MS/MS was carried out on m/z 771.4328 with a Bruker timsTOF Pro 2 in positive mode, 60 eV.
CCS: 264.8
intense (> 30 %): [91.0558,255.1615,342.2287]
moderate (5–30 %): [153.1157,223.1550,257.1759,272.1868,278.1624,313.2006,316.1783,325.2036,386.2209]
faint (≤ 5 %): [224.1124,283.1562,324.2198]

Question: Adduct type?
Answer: [2M+H]+
Question: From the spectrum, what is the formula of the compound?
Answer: C20H27N5O3
Question: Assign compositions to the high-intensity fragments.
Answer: 342.2287 C19H28N5O+; 316.1783 C16H22N5O2+; 278.1624 C13H20N5O2+; 272.1868 C15H22N5+; 257.1759 C15H21N4+; 255.1615 C15H19N4+; 223.1550 C11H19N4O+; 91.0558 C7H7+
Question: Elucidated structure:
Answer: C1CN(C(=O)CCC)CCC1c1n[nH]c(CNC(=O)OCc2ccccc2)n1
